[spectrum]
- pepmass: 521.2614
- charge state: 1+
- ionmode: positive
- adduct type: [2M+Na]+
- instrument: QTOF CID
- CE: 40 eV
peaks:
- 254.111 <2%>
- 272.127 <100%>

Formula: C14H19NO3
